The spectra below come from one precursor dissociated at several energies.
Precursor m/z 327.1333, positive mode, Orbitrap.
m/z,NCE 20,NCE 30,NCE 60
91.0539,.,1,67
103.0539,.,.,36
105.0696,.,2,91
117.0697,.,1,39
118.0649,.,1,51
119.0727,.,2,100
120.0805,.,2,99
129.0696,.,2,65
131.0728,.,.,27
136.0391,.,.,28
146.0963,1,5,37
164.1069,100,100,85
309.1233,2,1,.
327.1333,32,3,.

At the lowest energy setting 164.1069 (C10H14NO+) is the base peak; at the highest, 119.0727 (C8H9N+) is.
Question: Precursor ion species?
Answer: [M+H]+
Question: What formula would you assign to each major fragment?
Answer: 164.1069 C10H14NO+; 146.0963 C10H12N+; 136.0391 C7H6NO2+; 131.0728 C9H9N+; 129.0696 C10H9+; 120.0805 C8H10N+; 119.0727 C8H9N+; 118.0649 C8H8N+
Question: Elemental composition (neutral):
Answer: C18H18N2O4
Question: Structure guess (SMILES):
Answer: O=C(Nc1ccc2c(c1)OCO2)N1CCOC(c2ccccc2)C1
